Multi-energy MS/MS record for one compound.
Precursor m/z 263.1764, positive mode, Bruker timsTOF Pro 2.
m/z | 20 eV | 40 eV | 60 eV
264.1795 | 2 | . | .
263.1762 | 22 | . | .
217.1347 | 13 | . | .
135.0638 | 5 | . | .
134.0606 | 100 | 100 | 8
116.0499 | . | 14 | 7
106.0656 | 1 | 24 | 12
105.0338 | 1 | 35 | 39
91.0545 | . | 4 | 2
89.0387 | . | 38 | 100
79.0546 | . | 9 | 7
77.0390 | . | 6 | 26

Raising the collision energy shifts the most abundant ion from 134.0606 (C8H8NO+) to 89.0387 (C7H5+).
Selected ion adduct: [M+H]+
Can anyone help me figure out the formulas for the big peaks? 217.1347 C13H17N2O+, 134.0606 C8H8NO+, 116.0499 C8H6N+, 106.0656 C7H8N+, 105.0338 C7H5O+, 89.0387 C7H5+, 77.0390 C6H5+
MolecularFormula: C15H22N2O2
Which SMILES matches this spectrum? CCOC1CCCN(C(=O)c2ccc(CN)cc2)C1
